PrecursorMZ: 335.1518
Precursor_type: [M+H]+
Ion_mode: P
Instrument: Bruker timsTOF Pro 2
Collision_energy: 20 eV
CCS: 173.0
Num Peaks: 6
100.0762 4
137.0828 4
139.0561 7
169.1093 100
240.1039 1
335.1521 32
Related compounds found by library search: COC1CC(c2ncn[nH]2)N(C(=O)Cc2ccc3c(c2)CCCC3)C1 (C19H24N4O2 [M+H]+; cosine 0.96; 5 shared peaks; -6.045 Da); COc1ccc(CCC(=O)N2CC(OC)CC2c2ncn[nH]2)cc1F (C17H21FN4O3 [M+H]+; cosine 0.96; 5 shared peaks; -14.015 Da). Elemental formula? C16H19FN4O3. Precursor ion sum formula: C16H20FN4O3+. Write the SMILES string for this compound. COc1ccc(F)cc1CC(=O)N1CC(OC)CC1c1ncn[nH]1.
